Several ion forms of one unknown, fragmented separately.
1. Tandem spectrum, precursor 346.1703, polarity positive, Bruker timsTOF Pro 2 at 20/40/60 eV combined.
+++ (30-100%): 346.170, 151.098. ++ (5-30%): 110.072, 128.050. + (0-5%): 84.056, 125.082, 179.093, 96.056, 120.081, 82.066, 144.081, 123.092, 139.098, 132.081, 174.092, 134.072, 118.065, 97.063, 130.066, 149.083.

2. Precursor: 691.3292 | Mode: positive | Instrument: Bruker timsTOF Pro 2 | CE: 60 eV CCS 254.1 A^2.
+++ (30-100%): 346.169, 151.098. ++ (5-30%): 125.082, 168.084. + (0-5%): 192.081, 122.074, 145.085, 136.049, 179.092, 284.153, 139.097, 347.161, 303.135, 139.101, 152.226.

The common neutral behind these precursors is 345.1630 from 346.1703 as [M+H]+, 345.1610 from 691.3292 as [2M+H]+.
{"formula": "C17H23N5OS", "fragments": "from the [2M+H]+ precursor, 346.169 C17H24N5OS+, 168.084 C9H14NS+, 151.098 C7H11N4+, 136.049 C6H6N3O+, 125.082 C5H9N4+", "name": "3,7-dimethyl-N-{2-[2-(methylsulfanyl)ethyl]phenyl}-5H,6H,7H,8H-[1,2,4]triazolo[4,3-a]pyrazine-6-carboxamide", "smiles": "CSCCc1ccccc1NC(=O)C1Cn2c(C)nnc2CN1C"}
